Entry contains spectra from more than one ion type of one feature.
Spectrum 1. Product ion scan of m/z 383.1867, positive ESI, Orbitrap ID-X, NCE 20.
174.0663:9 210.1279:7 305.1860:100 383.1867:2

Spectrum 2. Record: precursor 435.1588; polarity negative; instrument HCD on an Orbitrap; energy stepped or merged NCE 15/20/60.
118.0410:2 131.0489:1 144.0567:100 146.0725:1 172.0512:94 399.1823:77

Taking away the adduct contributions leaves 400.1900 from 383.1867 as [M+H-H2O]+, 400.1894 from 435.1588 as [M+Cl]-.
1. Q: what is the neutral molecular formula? C24H24N4O2
2. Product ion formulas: from the [M+H-H2O]+ precursor, 210.1279 C15H16N+; 174.0663 C9H8N3O+
3. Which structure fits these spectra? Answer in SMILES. O=C(CCc1nc2ncccc2[nH]1)N(Cc1ccccc1)CC(O)c1ccccc1
